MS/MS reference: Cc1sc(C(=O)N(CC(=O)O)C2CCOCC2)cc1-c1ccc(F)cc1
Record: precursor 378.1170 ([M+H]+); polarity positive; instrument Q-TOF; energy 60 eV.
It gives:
127.055|11%
133.045|3%
134.053|4%
146.054|10%
147.061|100%
171.027|6%
191.034|8%
219.028|69%
